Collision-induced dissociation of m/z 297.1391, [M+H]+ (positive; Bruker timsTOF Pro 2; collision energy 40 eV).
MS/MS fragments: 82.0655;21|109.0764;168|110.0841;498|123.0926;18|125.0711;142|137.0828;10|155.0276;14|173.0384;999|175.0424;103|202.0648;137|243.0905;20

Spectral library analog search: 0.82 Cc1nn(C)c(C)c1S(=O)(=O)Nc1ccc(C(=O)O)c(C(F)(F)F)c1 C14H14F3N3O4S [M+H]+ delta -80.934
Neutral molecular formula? C13H20N4O2S
Parent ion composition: C13H21N4O2S+
Main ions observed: 202.0648 C7H12N3O2S+, 173.0384 C6H9N2O2S+, 110.0841 C6H10N2+, 109.0764 C6H9N2+
Proposed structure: C(C#N)CN(CC1CC1)S(=O)(=O)c1c(C)nn(C)c1C
What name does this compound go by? N-(2-cyanoethyl)-N-(cyclopropylmethyl)-1,3,5-trimethyl-1H-pyrazole-4-sulfonamide
